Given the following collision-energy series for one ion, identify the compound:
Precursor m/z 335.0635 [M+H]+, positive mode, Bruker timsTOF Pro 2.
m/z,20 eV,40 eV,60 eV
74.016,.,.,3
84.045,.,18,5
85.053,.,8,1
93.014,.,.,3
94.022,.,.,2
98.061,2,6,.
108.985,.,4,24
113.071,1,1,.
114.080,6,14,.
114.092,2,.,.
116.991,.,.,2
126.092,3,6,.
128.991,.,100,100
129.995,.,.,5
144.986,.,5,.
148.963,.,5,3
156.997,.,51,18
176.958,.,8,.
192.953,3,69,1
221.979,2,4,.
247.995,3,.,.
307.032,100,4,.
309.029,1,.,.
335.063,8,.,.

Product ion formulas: 307.032 C11H13ClFN2O3S+; 192.953 C6H3ClFO2S+; 114.080 C5H10N2O+; 84.045 C4H6NO+. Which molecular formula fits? C13H16ClFN2O3S. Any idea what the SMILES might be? S(=O)(=O)(c1cc(F)ccc1Cl)N1CC(NC2CCOC2)C1.
